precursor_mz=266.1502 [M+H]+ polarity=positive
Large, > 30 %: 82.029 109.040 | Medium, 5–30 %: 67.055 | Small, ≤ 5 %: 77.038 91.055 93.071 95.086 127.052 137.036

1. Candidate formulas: C13H19N3O3 (+1.1 ppm), C8H20ClN7O (+4.3 ppm), C11H16FN7 (-8.3 ppm); 10 CHNOPSFCl formulas within 10 ppm
2. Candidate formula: C13H19N3O3
3. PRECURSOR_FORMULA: C13H20N3O3+
4. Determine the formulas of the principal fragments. 109.040 C5H5N2O+; 95.086 C7H11+; 82.029 C4H4NO+; 67.055 C5H7+
5. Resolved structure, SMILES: C(NC(=O)c1ncc(OC)cn1)C1CCCCC1O
6. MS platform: Bruker timsTOF Pro 2
7. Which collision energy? 60 eV
8. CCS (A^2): 159.2
